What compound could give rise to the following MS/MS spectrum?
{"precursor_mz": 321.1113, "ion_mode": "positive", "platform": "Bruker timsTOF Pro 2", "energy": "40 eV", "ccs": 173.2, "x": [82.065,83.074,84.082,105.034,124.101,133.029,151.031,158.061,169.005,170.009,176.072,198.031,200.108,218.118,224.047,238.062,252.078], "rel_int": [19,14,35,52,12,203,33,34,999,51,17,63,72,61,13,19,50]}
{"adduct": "[M+H]+", "formula": "C15H17ClN4O2", "smiles": "C(=O)(O)c1cccc(CN2CCCC(n3ccnn3)C2)c1Cl"}
